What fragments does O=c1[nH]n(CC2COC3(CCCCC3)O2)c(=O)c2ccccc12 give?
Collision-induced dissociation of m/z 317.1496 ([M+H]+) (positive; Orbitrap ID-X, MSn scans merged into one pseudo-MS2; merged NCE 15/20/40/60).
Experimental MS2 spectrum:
51.023=4  57.033=3  75.023=7  76.018=2  81.070=2  102.034=5  120.044=4  130.029=59  148.039=7  155.107=5  163.050=12  175.050=49  219.076=100  317.149=7
